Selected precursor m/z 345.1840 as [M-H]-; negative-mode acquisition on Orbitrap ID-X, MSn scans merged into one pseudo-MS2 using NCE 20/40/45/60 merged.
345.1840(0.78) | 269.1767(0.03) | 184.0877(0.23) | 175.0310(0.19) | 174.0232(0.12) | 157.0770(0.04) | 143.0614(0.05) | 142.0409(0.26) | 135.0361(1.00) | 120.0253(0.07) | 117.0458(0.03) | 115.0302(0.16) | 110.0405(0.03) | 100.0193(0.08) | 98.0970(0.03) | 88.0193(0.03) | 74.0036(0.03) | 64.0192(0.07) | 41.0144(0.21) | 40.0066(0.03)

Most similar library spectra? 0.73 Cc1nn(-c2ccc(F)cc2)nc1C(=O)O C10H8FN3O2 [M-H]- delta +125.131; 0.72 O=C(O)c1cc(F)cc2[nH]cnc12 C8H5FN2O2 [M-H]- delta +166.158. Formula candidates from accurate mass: C17H31FN2S2 (0.0 ppm), C17H23FN6O (-1.3 ppm), C20H22N6 (+2.0 ppm), C19H32ClFS (+4.5 ppm), C14H24F2N6O2 (-4.6 ppm); 18 CHNOPSFCl formulas within 5 ppm. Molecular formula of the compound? C17H23FN6O. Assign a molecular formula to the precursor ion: C17H22FN6O-. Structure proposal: CC(C)CN1CCN(C(=O)c2n[nH]nc2Nc2ccccc2F)CC1. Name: {5-[(2-fluorophenyl)amino]-1H-1,2,3-triazol-4-yl}[4-(2-methylpropyl)piperazin-1-yl]methanone.
